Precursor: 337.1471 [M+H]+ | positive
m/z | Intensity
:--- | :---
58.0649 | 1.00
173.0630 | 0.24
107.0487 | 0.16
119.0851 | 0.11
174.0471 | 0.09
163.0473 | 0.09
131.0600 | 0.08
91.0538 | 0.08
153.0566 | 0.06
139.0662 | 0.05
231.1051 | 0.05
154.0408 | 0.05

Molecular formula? C16H18F2N4O2. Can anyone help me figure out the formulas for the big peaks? 174.0471 C6H6F2N3O+, 173.0630 C6H7F2N4+, 119.0851 C9H11+, 107.0487 C7H7O+, 58.0649 C3H8N+. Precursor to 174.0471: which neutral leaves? C10H13NO. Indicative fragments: 91.0538 = benzyl/tropylium. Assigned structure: CC1COc2ccccc2CN1C(=O)Nc1ccn(CC(F)F)n1. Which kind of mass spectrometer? Orbitrap ID-X. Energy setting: NCE 60%.
